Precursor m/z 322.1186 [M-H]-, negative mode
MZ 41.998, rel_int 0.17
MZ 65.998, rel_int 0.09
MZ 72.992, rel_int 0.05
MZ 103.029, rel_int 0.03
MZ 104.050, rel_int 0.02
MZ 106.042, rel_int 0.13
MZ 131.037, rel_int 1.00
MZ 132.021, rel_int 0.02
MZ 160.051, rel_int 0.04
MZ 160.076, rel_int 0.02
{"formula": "C18H17N3O3", "precursor_ion": "C18H16N3O3-", "name": "2-(4-ETHOXYPHENYL)-N-[3-(PYRIDIN-3-YL)-1,2-OXAZOL-5-YL]ACETAMIDE", "smiles": "CCOc1ccc(CC(=O)Nc2cc(-c3cccnc3)no2)cc1", "instrument": "Orbitrap ID-X", "collision_energy": "NCE 60"}
